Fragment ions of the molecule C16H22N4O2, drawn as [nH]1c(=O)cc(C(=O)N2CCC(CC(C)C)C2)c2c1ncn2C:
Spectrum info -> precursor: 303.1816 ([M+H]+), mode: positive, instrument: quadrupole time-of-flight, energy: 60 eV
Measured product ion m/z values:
   ProductMz           RA          ion
     107.024           19
     120.056           31      C6H6N3+
     121.064           35       C8H9O+
     132.056           31      C7H6N3+
     148.051          100     C7H6N3O+
     149.059           67
     162.067           20
     205.073           31    C9H9N4O2+
Collision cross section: 178.3
